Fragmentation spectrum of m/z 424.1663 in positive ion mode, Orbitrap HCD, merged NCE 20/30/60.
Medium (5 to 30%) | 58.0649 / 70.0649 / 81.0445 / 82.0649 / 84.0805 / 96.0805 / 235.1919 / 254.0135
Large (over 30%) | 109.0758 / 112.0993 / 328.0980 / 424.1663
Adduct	[M+H]+
Neutral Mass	423.1593
Precursor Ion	C20H28Cl2N5O+
Formula	C20H27Cl2N5O
Rdbe	9
Smiles	CCn1ccnc1CN1CCCN(C(C)C(=O)Nc2cccc(Cl)c2Cl)CC1
Name	N-(2,3-dichlorophenyl)-2-{4-[(1-ethyl-1H-imidazol-2-yl)methyl]-1,4-diazepan-1-yl}propanamide
